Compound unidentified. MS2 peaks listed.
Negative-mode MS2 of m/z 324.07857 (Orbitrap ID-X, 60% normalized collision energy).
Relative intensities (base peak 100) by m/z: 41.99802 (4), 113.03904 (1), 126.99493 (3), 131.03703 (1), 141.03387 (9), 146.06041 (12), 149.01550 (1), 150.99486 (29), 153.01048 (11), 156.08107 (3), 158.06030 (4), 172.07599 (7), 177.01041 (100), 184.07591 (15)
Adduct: [M-H]-
Formula: C19H16ClNO2
Smiles: Cc1cccc(C)c1NC(=O)C1=Cc2cc(Cl)ccc2OC=C1
